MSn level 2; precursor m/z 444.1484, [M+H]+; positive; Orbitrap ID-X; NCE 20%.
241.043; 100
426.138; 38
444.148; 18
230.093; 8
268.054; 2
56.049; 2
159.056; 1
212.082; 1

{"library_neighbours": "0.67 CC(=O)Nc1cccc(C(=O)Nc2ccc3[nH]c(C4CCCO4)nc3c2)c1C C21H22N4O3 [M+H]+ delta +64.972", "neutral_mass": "443.1416", "formula": "C24H21N5O2S", "fragments": "426.138 C24H20N5OS+, 241.043 C13H9N2OS+, 230.093 C12H12N3O2+", "rdbe": "17", "smiles": "Cc1nn(-c2ccccc2)c2sc(C(=O)Nc3c(C)n(C)n(-c4ccccc4)c3=O)cc12"}
